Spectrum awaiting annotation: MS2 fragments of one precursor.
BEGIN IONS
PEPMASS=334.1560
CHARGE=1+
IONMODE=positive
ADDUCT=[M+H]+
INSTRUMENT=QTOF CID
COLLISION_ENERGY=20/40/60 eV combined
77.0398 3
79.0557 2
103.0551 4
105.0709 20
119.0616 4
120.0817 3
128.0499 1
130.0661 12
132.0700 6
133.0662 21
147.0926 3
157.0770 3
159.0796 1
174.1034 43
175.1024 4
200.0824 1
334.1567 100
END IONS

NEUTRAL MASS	333.1477
PRECURSOR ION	C20H20N3O2+
FRAGMENTS	174.1034 C10H12N3+, 133.0662 C9H9O+, 130.0661 C9H8N+, 105.0709 C8H9+, 103.0551 C8H7+
DIAGNOSTIC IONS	77.0398 = phenyl
FORMULA	C20H19N3O2
RDBE	13
GROUPS	amide, benzene ring, pyrazole
NAME	N-(4-methyl-1-phenyl-1H-pyrazol-5-yl)-3,4-dihydro-2H-1-benzopyran-4-carboxamide
SMILES	Cc1cnn(-c2ccccc2)c1NC(=O)C1CCOc2ccccc21
